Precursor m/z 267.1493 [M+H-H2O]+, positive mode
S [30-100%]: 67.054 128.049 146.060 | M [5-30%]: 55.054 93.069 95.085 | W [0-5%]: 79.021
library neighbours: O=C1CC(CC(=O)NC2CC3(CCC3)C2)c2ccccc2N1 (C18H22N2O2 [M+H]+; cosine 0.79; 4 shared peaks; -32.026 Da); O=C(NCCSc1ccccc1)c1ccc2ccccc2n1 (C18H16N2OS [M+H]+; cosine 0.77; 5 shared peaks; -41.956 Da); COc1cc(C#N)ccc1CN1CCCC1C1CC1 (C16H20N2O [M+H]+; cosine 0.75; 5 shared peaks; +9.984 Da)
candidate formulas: C17H20N2O2 (+0.4 ppm), C10H20N8S (-2.0 ppm), C12H23F3N2S (-2.9 ppm); 12 CHNOPSFCl formulas within 5 ppm
formula: C17H20N2O2
fragments: 128.049 C9H6N+; 95.085 C7H11+; 93.069 C7H9+; 67.054 C5H7+; 55.054 C4H7+
smiles: O=C(NCC1(O)CCCCC1)c1ccc2ccccc2n1
instrument: Orbitrap ID-X
collision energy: 60% (normalized)
